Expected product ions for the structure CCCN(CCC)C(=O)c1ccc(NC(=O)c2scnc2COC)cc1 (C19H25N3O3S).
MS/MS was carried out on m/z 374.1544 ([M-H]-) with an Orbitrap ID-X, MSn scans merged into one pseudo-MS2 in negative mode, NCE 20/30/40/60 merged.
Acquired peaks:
68.9804:70
70.9960:3
84.9752:25
101.0066:100
128.0172:54
374.1543:18
